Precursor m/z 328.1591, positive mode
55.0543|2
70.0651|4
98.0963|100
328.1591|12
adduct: [M+H]+
neutral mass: 327.1518
formula: C17H21N5S
precursor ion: C17H22N5S+
fragments: 98.0963 C6H12N+, 70.0651 C4H8N+
smiles: c1ccc(CCc2nn3c(CN4CCCCC4)nnc3s2)cc1
instrument: Orbitrap ID-X
collision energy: merged NCE 20/30/60
